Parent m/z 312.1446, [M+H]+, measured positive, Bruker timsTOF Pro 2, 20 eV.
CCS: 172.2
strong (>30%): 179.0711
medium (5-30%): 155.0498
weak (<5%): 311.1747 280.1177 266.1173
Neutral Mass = 311.1369
Formula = C15H21NO6
Name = 2-[1-(3,5-dimethoxy-4-methylphenyl)-N-(2-methoxyethyl)formamido]acetic acid
Smiles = COCCN(CC(=O)O)C(=O)c1cc(OC)c(C)c(OC)c1
